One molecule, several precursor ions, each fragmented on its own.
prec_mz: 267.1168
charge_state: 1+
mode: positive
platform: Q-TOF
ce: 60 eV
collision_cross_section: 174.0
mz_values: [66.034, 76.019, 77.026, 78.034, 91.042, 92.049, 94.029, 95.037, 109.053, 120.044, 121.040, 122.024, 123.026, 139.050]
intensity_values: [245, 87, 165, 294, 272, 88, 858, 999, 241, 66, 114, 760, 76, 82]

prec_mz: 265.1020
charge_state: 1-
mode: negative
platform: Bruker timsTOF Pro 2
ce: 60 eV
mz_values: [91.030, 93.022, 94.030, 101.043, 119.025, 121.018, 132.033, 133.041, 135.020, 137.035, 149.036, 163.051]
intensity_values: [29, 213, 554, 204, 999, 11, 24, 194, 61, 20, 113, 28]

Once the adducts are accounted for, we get 266.1095 from 267.1168 as [M+H]+, 266.1093 from 265.1020 as [M-H]-.
Identify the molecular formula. C13H18N2O2S. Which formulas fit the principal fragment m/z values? from the [M-H]- precursor, 133.041 C7H5N2O-, 119.025 C6H3N2O-, 101.043 C5H9S-, 94.030 C5H4NO-, 93.022 C5H3NO-. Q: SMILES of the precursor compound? O=C(NCCSC1CCCC1)c1ccc(O)nc1.
